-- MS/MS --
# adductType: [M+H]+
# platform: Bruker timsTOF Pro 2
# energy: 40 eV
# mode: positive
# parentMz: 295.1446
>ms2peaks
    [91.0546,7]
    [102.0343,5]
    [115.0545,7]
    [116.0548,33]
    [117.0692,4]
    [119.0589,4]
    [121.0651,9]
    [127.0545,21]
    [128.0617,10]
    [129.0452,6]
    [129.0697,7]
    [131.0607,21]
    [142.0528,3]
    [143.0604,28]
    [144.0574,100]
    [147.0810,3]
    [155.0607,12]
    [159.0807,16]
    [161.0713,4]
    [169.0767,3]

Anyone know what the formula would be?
C18H18N2O2
Structure, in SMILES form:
COc1cccc(C2CC(O)CN2c2ccc(C#N)cc2)c1
Any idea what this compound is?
4-[4-hydroxy-2-(3-methoxyphenyl)pyrrolidin-1-yl]benzonitrile
